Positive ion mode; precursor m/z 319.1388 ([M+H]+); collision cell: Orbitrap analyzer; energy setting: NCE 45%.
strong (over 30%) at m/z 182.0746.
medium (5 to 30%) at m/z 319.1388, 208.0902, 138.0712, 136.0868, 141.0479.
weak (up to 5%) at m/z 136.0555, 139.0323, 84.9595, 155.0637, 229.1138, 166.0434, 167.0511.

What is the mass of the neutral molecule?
318.1314
Formula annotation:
C16H19FN4S
Any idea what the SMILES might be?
CSc1ncc(C)c(N2CCN(c3ccc(F)cc3)CC2)n1
Chemical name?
4-[4-(4-fluorophenyl)piperazin-1-yl]-5-methyl-2-(methylsulfanyl)pyrimidine
